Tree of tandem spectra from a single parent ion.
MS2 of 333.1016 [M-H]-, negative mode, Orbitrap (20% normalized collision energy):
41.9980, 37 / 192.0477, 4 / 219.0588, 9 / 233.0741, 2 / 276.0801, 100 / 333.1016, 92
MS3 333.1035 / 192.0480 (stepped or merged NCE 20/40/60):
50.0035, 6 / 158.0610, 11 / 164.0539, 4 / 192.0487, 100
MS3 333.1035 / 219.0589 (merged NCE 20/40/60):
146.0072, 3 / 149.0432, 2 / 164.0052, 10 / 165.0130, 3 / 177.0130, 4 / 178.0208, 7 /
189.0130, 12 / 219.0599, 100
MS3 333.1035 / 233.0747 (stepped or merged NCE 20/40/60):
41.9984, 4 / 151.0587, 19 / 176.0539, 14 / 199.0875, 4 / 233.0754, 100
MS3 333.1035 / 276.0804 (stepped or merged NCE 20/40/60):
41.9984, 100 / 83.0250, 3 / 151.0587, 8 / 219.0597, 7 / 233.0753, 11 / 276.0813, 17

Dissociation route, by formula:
C15H17N4O3S-, minus C4H6N2O2 gives C11H11N2OS-
C15H17N4O3S-, minus C3H4N2O2 gives C12H13N2OS-
C15H17N4O3S-, minus C2H3NO gives C13H14N3O2S-
Elemental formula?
C15H18N4O3S
What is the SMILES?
CNC(=O)NC(=O)Cn1cnc2sc3c(c2c1=O)CCCCC3
